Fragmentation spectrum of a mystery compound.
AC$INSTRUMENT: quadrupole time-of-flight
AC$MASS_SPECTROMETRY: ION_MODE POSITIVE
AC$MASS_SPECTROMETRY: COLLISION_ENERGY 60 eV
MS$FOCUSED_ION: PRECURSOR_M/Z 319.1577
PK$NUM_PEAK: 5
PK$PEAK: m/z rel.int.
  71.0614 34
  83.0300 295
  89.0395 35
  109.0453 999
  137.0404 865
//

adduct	[M+H]+
formula	C16H19FN4O2
smiles	c1(N(C)C)noc(C2CCCN2C(=O)c2cc(C)ccc2F)n1
